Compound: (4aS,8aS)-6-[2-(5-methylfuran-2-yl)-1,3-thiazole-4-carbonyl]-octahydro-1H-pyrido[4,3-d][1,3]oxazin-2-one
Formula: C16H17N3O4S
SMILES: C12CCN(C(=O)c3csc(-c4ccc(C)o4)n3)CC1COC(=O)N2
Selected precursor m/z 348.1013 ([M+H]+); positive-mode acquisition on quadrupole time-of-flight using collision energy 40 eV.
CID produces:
strong (>30%): 192.0121 [C9H6NO2S+] 120.0449 [C7H6NO+]
medium (5-30%): 164.0168 [C8H6NOS+]
weak (<5%): 210.0224
